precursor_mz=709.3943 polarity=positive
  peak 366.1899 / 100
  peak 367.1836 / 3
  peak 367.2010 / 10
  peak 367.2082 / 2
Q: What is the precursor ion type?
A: [2M+Na]+
Q: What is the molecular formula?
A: C18H25N5O2
Q: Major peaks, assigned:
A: 366.1899 C18H25N5NaO2+
Q: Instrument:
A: Bruker timsTOF Pro 2
Q: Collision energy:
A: 20 eV
Q: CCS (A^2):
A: 265.3
